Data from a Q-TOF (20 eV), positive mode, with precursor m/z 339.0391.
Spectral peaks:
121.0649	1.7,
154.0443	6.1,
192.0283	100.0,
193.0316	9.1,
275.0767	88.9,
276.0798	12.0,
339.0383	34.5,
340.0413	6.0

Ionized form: [M+H]+. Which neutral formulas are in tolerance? C13H8F6N2S (+1.7 ppm), C11H5F3N8S (+2.4 ppm), C13H11FN4O2S2 (+3.2 ppm), C13H11N2O7P (+4.2 ppm), C7H16ClFN4O4S2 (+9.7 ppm); 130 CHNOPSFCl formulas within 10 ppm. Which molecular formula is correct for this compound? C13H11FN4O2S2. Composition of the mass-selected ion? C13H12FN4O2S2+. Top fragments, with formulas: 192.0283 C10H7FNS+. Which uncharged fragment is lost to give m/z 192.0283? C3H5N3O2S. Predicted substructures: sulfone; benzene ring; thiazole; aryl fluoride. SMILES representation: Cn1ncnc1S(=O)(=O)Cc1csc(-c2ccccc2F)n1.
